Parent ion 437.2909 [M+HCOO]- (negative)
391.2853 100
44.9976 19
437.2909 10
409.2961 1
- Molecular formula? C24H40O4
- Top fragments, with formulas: 391.2853 C24H39O4-; 44.9976 CHO2-
- Hydrogen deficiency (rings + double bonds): 5
- Which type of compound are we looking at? Steroids and steroid derivatives / Bile acids, alcohols and derivatives
- Which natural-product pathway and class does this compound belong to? Terpenoids; Steroids
- Candidate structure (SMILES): CC(CCC(=O)O)C1CCC2C3C(O)CC4CC(O)CCC4(C)C3CCC12C
- Found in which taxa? Homo sapiens
- Instrument: Orbitrap ID-X
- Collision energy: stepped or merged NCE 15/20/60
